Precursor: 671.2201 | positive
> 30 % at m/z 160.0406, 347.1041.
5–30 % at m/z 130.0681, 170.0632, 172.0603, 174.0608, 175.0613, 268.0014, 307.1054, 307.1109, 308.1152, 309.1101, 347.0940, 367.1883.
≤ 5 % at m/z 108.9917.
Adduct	[2M+Na]+
Formula	C15H20N2O4S
Smiles	CC1CN(C(=O)NCc2cccc(C(=O)O)c2)CCS(=O)C1
Instrument	Bruker timsTOF Pro 2
Collision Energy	60 eV
Ccs	237.5
